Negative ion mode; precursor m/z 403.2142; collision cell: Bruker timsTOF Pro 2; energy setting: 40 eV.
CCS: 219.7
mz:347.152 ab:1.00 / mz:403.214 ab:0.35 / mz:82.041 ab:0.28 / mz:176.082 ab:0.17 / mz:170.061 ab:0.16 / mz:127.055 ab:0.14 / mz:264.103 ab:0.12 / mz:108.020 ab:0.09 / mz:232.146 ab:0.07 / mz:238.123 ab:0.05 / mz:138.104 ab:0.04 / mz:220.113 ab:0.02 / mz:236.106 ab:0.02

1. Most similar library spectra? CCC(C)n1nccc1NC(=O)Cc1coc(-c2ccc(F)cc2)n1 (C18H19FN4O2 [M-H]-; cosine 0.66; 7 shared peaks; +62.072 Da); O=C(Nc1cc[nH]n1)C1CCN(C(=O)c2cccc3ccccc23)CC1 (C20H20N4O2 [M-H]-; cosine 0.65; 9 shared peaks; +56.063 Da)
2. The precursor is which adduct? [M-H]-
3. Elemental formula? C24H28N4O2
4. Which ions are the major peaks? 347.152 C20H19N4O2-, 176.082 C9H10N3O-, 170.061 C11H8NO-, 127.055 C10H7-, 82.041 C3H4N3-
5. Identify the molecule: N-(1-tert-butyl-1H-pyrazol-3-yl)-1-(naphthalene-1-carbonyl)piperidine-4-carboxamide
6. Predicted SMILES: CC(C)(C)n1ccc(NC(=O)C2CCN(C(=O)c3cccc4ccccc34)CC2)n1
